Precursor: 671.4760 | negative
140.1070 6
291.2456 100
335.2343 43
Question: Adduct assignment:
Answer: [2M-H]-
Question: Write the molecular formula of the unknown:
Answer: C19H32N2O3
Question: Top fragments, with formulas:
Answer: 335.2343 C19H31N2O3-; 291.2456 C18H31N2O-; 140.1070 C8H14NO-
Question: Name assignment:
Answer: 1-({[1-(cyclopropylmethyl)piperidin-4-yl]methyl}carbamoyl)cycloheptane-1-carboxylic acid
Question: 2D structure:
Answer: O=C(NCC1CCN(CC2CC2)CC1)C1(C(=O)O)CCCCCC1
Question: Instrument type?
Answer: Bruker timsTOF Pro 2
Question: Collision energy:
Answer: stepped 20/40/60 eV
Question: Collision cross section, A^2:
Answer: 270.1
